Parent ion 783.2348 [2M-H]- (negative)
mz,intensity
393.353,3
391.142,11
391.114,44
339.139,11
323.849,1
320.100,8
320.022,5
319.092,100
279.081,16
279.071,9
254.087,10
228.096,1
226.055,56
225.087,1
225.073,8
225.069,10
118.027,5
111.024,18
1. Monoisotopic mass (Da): 392.1206
2. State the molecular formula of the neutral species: C19H21FN2O4S
3. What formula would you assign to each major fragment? 226.055 C10H12NO3S-
4. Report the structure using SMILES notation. CC(Oc1cccc(F)c1)C(=O)Nc1ccc(S(=O)(=O)NCC2CC2)cc1
5. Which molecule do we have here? N-{4-[(cyclopropylmethyl)sulfamoyl]phenyl}-2-(3-fluorophenoxy)propanamide
6. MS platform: Bruker timsTOF Pro 2
7. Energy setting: 60 eV
8. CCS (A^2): 260.3
